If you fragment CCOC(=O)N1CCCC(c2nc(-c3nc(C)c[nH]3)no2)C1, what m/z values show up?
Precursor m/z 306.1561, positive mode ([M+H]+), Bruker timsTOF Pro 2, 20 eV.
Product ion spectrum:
MZ	INTENSITY (%)	assignment
94.0657	10	C6H8N+
123.0671	11	C5H7N4+
124.0512	4
137.0716	11	C7H9N2O+
138.0557	6	C7H8NO2+
151.0986	11	C7H11N4+
156.1021	2	C8H14NO2+
167.0567	2
217.1092	18	C11H13N4O+
232.1199	4	C11H14N5O+
234.1361	4	C11H16N5O+
260.1149	31	C12H14N5O2+
262.1670	25	C13H20N5O+
306.1570	100	C14H20N5O3+
CCS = 168.0
